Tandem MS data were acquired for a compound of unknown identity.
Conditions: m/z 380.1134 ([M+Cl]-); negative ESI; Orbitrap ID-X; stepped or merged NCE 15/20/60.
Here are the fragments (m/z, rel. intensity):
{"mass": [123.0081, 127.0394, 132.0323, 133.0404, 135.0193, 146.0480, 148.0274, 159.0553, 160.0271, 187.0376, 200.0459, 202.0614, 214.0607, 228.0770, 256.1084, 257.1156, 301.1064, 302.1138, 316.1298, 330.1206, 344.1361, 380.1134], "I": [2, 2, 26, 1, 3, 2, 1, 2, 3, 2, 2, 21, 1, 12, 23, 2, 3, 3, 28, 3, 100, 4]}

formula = C16H19N5O4
groups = carboxylic acid; amide; methoxy; benzene ring
smiles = n1ncn(-c2cc(C(=O)NC3CCC(C(=O)O)CC3)ccc2OC)n1
